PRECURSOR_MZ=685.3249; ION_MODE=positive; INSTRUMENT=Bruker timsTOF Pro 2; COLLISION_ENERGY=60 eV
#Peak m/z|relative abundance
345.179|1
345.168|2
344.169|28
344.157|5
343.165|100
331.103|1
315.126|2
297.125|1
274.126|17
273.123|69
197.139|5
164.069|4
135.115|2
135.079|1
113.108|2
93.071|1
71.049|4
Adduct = [2M+H]+
Formula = C19H22N2O4
Precursor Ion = C38H45N4O8+
Fragments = 343.165 C19H23N2O4+; 273.123 C15H17N2O3+; 164.069 C9H10NO2+
Smiles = CCCc1cc(C(=O)Nc2ccc(OC3CCOC3)cc2)cc(=O)[nH]1
Name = 2-oxo-N-[4-(oxolan-3-yloxy)phenyl]-6-propyl-1,2-dihydropyridine-4-carboxamide
